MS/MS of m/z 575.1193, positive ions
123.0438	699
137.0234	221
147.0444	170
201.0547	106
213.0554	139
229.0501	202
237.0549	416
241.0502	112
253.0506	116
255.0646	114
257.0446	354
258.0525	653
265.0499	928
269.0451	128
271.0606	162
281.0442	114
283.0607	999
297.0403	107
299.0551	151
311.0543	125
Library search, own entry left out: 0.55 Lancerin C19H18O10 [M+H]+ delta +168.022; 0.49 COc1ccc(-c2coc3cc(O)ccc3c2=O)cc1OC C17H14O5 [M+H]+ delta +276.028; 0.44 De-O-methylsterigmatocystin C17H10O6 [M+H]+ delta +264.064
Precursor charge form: [M+H]+
Proposed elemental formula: C30H22O12
Loss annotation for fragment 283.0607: C14H12O7
Classification: Phenylpropanoids and polyketides / 2-arylbenzofuran flavonoids
Deduced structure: c12cc(O)cc(O)c1C1(C(=O)Oc3cc(O)c4c(c31)OC(c1ccc(O)c(O)c1)C(O)C4)C(c1ccc(O)c(O)c1)O2
Source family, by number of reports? Pinaceae
Instrument: Orbitrap ID-X
Energy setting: NCE 60%
